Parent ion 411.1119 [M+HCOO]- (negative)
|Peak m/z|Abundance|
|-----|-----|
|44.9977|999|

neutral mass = 366.1135
candidate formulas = C9H24FN4O6PS (-0.3 ppm), C21H19ClN2O2 (+0.5 ppm), C13H25F3O4S2 (-2.6 ppm), C11H16F6N4O3 (+2.8 ppm), C12H25Cl2FN2O5 (+3.4 ppm); 60 CHNOPSFCl formulas within 5 ppm
formula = C21H19ClN2O2
precursor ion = C22H20ClN2O4-
smiles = O=C(NCC1(C(O)c2ccccc2)CC1)c1cc(Cl)cc2cccnc12
instrument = Orbitrap ID-X
collision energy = NCE 15/20/60 merged
